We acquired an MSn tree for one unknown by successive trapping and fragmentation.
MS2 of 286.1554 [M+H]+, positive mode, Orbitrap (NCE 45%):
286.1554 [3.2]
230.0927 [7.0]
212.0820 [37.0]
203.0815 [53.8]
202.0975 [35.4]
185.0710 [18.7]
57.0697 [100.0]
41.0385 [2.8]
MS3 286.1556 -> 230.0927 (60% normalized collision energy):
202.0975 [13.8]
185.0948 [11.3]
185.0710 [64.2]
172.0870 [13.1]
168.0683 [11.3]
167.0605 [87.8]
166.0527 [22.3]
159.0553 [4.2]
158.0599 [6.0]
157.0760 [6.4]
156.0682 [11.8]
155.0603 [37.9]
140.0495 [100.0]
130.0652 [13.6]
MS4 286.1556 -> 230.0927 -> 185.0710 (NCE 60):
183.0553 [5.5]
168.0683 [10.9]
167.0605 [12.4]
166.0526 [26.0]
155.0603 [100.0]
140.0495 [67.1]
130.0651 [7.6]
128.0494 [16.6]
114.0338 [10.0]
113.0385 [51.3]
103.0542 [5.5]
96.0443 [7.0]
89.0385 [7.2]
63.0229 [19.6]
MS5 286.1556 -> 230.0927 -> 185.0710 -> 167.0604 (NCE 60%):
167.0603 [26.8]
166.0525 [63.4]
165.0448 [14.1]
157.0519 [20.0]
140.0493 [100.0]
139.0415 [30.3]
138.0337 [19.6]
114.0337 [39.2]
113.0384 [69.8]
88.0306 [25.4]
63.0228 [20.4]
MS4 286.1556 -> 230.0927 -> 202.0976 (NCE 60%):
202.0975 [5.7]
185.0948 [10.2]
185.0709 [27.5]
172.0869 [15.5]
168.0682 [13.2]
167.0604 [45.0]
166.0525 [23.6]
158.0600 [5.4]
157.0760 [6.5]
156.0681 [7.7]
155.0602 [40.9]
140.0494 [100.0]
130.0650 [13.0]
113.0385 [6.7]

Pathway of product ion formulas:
C16H20N3O2+ -(C4H8)-> C12H12N3O2+ -(CH3NO)-> C11H9N2O+ -(H2O)-> C11H7N2+
C16H20N3O2+ -(C4H8)-> C12H12N3O2+ -(CO)-> C11H12N3O+
Composition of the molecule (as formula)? C16H19N3O2. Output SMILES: CC(C)(C)C(=O)Nc1ccc(-c2cc(CO)ccn2)cn1.
